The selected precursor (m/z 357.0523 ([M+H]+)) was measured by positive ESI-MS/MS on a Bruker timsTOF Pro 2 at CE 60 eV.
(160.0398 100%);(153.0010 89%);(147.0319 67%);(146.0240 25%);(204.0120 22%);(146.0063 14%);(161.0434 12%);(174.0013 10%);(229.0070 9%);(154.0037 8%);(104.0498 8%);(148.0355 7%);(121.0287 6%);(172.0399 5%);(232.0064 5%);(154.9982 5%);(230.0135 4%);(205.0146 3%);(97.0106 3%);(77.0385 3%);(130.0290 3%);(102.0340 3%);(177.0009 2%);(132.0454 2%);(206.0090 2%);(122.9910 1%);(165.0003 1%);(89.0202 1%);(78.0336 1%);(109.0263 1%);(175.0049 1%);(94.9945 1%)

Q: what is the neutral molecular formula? C15H11F3N2O3S
Assigned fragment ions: 232.0064 C11H6NO3S+, 229.0070 C11H5N2O2S+, 174.0013 C9H4NOS+, 121.0287 C7H5O2+
Any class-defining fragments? 77.0385 = phenyl
Any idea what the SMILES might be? O=C(NC1CC1C(F)(F)F)c1csc(-c2ccc3c(c2)OCO3)n1
What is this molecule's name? rac-2-(1,3-dioxaindan-5-yl)-N-[(1R,2R)-2-(trifluoromethyl)cyclopropyl]-1,3-thiazole-4-carboxamide
